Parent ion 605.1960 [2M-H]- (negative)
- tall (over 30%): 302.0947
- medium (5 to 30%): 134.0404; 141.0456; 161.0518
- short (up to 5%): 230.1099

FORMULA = C15H14FN3O3
FRAGMENTS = 302.0947 C15H13FN3O3-, 161.0518 C9H6FN2-, 141.0456 C9H5N2-
SMILES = O=C(O)CN(C(=O)c1ccn(-c2ccccc2F)n1)C1CC1
INSTRUMENT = Bruker timsTOF Pro 2
COLLISION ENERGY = stepped 20/40/60 eV
CCS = 225.9
